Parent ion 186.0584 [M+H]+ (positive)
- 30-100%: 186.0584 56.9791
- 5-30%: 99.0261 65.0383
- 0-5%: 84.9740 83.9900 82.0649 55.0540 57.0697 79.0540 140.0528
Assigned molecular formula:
C8H11NO2S
Identify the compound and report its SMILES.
CC(C)Cc1nc(C(=O)O)cs1
Which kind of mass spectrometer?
Orbitrap ID-X
Energy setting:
merged NCE 20/60
